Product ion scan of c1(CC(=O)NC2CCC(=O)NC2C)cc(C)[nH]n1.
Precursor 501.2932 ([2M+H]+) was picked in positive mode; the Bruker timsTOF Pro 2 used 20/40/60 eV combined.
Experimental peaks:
95.061 | 8 = C5H7N2+
112.077 | 14 = C6H10NO+
123.056 | 11 = C6H7N2O+
129.103 | 4 = C6H13N2O+
140.083 | 2 = C6H10N3O+
233.141 | 48 = C12H17N4O+
251.151 | 100 = C12H19N4O2+
